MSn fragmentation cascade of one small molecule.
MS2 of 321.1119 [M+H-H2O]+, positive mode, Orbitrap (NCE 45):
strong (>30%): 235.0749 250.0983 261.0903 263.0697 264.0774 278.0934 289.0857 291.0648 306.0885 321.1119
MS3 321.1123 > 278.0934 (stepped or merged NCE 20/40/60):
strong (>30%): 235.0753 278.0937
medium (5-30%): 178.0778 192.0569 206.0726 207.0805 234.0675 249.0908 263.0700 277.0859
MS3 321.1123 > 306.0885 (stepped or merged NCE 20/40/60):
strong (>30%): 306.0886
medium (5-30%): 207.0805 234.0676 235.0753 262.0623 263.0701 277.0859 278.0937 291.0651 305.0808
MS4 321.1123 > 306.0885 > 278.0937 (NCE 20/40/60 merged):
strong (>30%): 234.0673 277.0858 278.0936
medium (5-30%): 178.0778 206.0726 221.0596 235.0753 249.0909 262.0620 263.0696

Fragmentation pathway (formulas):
C20H17O4+ -(C2H3O)-> C18H14O3+
C20H17O4+ -(CH3)-> C19H14O4+ -(CO)-> C18H14O3+
Which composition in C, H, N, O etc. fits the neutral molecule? C20H18O5
Deduced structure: COc1ccc2oc(C(O)c3c(C)oc4ccc(OC)cc34)cc2c1
